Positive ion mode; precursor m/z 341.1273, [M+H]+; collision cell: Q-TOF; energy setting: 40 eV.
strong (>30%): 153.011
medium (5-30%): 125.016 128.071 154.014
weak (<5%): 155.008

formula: C16H21ClN2O4
smiles: Cc1ccc(C(=O)N2CCOC(CN(C)CC(=O)O)C2)c(Cl)c1
name: 2-({[4-(2-chloro-4-methylbenzoyl)morpholin-2-yl]methyl}(methyl)amino)acetic acid
